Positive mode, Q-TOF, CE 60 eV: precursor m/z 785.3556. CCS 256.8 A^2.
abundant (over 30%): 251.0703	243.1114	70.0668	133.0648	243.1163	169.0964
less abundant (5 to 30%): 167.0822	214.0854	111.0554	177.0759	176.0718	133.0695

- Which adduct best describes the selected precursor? [2M+H]+
- Elemental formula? C23H24N2O4
- Major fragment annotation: 251.0703 C16H11O3+; 243.1114 C14H15N2O2+; 169.0964 C8H13N2O2+; 133.0648 C9H9O+; 70.0668 C4H8N+
- What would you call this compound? 3-(phenoxymethyl)-N-(1-propanoylpyrrolidin-3-yl)-1-benzofuran-2-carboxamide
- Which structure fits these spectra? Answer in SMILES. CCC(=O)N1CCC(NC(=O)c2oc3ccccc3c2COc2ccccc2)C1
